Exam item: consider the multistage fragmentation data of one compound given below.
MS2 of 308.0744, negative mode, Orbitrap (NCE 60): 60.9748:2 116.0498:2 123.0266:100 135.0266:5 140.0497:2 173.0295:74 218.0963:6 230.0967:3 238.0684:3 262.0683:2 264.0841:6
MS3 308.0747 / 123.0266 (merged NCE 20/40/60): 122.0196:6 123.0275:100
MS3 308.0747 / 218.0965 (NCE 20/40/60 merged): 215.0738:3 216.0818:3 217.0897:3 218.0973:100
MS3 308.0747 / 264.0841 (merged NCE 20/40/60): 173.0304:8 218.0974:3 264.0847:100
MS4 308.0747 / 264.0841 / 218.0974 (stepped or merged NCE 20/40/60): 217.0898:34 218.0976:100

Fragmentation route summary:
C18H14NO2S-, minus C11H7NO2 gives C7H7S-
C18H14NO2S-, minus CO2 gives C17H14NS-, minus CH2S gives C16H12N-
adduct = [M-H]-
formula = C18H15NO2S
smiles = Cc1ccc(SCc2nc3ccccc3cc2C(=O)O)cc1
